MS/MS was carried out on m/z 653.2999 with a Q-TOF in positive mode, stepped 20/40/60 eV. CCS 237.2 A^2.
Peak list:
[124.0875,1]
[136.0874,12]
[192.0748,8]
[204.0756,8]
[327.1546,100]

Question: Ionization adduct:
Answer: [2M+H]+
Question: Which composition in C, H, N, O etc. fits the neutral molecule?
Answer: C14H17F3N6
Question: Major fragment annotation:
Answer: 204.0756 C8H9F3N3+; 192.0748 C7H9F3N3+; 136.0874 C7H10N3+
Question: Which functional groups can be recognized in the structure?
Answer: pyrimidine; trifluoromethyl
Question: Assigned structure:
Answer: CCc1cc(NCc2nnc3n2CCC(C(F)(F)F)C3)ncn1
